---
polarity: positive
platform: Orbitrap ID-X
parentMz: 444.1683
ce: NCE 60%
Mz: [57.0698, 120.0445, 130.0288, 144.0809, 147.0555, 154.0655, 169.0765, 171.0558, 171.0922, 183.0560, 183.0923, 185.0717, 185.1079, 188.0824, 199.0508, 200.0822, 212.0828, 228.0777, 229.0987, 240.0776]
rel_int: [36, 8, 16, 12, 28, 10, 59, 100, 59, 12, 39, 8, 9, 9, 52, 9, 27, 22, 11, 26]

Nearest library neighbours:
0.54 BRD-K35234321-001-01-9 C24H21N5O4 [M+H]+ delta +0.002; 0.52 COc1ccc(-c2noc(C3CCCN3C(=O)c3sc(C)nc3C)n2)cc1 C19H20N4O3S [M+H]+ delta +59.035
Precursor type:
[M+H]+
Possible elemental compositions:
C11H26ClF4N9OS (+1.0 ppm), C17H18F5N9 (+1.1 ppm), C11H29ClF2N7O5P (-3.2 ppm), C24H21N5O4 (+3.8 ppm), C21H22F5N3O2 (-5.0 ppm); 98 CHNOPSFCl formulas within 5 ppm
Q: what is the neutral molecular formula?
C24H21N5O4
Which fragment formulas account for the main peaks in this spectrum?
171.0922 C11H11N2+; 171.0558 C10H7N2O+; 169.0765 C11H9N2+
How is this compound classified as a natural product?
Alkaloids; Anthranilic acid alkaloids
Q: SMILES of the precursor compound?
CC1NC2N(C1=O)c1ccccc1C21CC2C(=O)N(C)C(O1)c1nc3ccccc3c(=O)n12
What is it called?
Cottoquinazoline F
Organisms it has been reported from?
Aspergillus fischeri
